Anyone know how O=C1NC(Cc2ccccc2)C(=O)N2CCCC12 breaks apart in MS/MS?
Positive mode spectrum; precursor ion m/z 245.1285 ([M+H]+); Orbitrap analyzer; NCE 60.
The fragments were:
**HIGH (>30%)** 70.0649 [C4H8N+] 120.0802 [C8H10N+]
**MID (5-30%)** 86.0959 103.0540 [C8H7+]
